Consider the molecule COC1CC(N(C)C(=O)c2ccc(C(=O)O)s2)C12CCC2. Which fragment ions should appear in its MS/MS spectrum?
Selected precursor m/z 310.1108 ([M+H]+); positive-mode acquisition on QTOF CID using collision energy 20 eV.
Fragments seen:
154.9802:999 (C6H3O3S+)
278.0848:288 (C14H16NO3S+)
310.1107:217 (C15H20NO4S+)
93.0701:150 (C7H9+)
110.9902:121 (C5H3OS+)
186.0223:101 (C7H8NO3S+)
124.1127:84 (C8H14N+)
91.0547:64 (C7H7+)
